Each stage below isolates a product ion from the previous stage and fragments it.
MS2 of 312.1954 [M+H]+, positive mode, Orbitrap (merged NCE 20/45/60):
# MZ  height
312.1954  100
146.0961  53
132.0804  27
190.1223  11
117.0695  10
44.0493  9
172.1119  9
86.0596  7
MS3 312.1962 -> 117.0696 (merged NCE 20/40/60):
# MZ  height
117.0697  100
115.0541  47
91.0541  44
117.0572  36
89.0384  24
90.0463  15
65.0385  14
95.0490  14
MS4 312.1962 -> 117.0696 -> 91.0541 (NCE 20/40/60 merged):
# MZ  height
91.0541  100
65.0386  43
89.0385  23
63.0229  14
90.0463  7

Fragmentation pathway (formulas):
C20H26NO2+ -(C11H17NO2)-> C9H9+ -(C2H2)-> C7H7+
Q: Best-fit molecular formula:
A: C20H25NO2
Q: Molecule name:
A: 1-(3,4-dihydroisoquinolin-2(1H)-yl)-3-(2,6-dimethylphenoxy)propan-2-ol
Q: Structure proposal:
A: c1ccc2c(c1)CN(CC(O)COc1c(C)cccc1C)CC2
